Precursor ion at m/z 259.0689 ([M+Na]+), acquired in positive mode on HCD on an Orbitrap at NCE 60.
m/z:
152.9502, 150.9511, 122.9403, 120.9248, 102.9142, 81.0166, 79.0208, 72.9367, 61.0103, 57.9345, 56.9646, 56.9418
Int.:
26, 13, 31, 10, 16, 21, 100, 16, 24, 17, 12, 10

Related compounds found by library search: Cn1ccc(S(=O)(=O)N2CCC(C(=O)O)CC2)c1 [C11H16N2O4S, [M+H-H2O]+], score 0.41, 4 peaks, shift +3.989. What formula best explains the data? C11H12N2O4.
